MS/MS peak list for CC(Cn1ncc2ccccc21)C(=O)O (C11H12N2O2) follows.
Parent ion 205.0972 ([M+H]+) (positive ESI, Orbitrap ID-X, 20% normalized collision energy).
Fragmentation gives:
41.0386   3 <C3H5+> | 69.0334   55 <C4H5O+> | 131.0603   34 <C8H7N2+> | 159.0917   4 <C10H11N2+> | 187.0865   100 <C11H11N2O+> | 205.0971   25 <C11H13N2O2+>
